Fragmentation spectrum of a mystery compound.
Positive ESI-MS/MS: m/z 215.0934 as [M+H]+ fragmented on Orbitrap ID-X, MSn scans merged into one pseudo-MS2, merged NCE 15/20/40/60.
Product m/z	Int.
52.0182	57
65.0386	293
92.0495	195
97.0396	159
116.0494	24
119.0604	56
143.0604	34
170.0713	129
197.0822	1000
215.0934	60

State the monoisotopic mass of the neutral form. 214.0855. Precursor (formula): C11H11N4O+. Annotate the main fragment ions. 197.0822 C11H9N4+, 170.0713 C10H8N3+, 119.0604 C7H7N2+, 92.0495 C6H6N+. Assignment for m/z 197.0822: C11H9N4+. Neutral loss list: H2O (water) to 197.0822; CH3NO (formamide (or NH3 + CO)) to 170.0713. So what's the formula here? C11H10N4O. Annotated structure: Nc1ccccc1NC(=O)c1cnccn1. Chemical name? BG45.
